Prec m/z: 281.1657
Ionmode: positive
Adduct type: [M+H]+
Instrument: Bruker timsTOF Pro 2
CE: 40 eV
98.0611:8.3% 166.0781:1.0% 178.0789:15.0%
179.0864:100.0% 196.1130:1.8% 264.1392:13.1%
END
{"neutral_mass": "280.1576", "precursor_ion": "C18H21N2O+", "fragments": "264.1392 C18H18NO+, 179.0864 C14H11+, 178.0789 C14H10+, 98.0611 C5H8NO+", "neutral_losses": "H3N (ammonia) to 264.1392", "formula": "C18H20N2O", "rdbe": "10", "groups": "amide; primary amine; benzene ring", "smiles": "NCCCC(=O)N1Cc2ccccc2-c2ccccc2C1", "name": "4-amino-1-{9-azatricyclo[9.4.0.0,2,7]pentadeca-1(15),2,4,6,11,13-hexaen-9-yl}butan-1-one"}
